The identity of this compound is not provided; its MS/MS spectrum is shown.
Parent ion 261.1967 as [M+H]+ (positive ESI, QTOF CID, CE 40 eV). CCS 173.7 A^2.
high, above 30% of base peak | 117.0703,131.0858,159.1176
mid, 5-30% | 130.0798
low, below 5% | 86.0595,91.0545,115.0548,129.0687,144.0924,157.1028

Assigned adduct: [M+H]+. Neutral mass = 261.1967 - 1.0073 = 260.1894 Da.
At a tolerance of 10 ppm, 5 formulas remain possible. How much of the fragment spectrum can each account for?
C16H24N2O +2.2 ppm, 94%
C13H25FN2O2 -2.2 ppm, 3%
C14H29O2P -4.2 ppm, 0%
C15H29ClO -4.9 ppm, 0%
C9H21FN8 +8.1 ppm, 51%
Chosen: C16H24N2O. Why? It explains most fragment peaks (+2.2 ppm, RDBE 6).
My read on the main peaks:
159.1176 C12H15+, loss of C4H10N2O
131.0858 C10H11+, loss of C6H14N2O
130.0798 C10H10+, loss of C6H15N2O
117.0703 C9H9+, loss of C7H16N2O
115.0548 C9H7+, loss of C7H18N2O
91.0545 C7H7+, loss of C9H18N2O; benzyl/tropylium
86.0595 C4H8NO+, loss of C12H17N
Result: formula C16H24N2O, SMILES CC(CN)C(=O)NC(C)c1ccc2c(c1)CCCC2
